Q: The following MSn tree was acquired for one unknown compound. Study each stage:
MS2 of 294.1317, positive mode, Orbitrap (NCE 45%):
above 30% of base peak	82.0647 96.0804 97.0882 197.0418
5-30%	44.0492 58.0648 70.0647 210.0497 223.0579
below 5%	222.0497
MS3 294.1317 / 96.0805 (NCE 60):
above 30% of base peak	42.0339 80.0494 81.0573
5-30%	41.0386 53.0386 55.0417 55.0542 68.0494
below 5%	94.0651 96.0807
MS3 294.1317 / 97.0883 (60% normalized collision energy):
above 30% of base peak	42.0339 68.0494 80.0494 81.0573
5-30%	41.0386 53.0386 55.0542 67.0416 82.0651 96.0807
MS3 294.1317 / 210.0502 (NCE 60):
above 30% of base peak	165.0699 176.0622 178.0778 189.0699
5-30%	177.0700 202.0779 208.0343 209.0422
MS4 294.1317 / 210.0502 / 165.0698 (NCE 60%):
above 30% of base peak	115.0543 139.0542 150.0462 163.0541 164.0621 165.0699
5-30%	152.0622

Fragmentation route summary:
C19H20NS+, minus C13H10S gives C6H10N+
C19H20NS+, minus C13H9S gives C6H11N+
C19H20NS+, minus C5H10N gives C14H10S+, minus CHS gives C13H9+
Adduct	[M+H]+
Formula	C19H19NS
Class	Organoheterocyclic compounds > Benzothiopyrans > 1-benzothiopyrans
Smiles	CN1CCC(=C2c3ccccc3Sc3ccccc32)CC1
Name	pimethixene
